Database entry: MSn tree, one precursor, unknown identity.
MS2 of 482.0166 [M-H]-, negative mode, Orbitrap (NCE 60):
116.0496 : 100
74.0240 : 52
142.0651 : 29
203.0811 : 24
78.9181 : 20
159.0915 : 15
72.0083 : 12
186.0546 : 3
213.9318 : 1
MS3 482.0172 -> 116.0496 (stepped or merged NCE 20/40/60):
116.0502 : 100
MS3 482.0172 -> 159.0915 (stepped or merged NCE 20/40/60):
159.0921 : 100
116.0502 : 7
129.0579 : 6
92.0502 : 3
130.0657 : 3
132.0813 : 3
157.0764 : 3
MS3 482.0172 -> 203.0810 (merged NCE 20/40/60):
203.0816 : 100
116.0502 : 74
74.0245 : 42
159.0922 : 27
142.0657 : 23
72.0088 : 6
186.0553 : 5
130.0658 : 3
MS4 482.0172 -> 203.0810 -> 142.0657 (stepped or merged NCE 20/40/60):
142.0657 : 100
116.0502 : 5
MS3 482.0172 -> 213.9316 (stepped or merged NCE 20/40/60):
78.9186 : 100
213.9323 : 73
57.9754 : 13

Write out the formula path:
C22H17BrN3O3S- -(C14H11BrN2O3S)-> C8H6N-
C22H17BrN3O3S- -(C12H6BrNO3S)-> C10H11N2-
C22H17BrN3O3S- -(C11H6BrNOS)-> C11H11N2O2- -(CH3NO2)-> C10H8N-
Q: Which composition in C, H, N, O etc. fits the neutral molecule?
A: C22H18BrN3O3S
Q: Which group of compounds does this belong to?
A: Organic acids and derivatives > Carboxylic acids and derivatives
Q: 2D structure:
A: [nH]1cc(CC(NC(=O)Cc2csc(-c3cccc(Br)c3)n2)C(=O)O)c2ccccc12
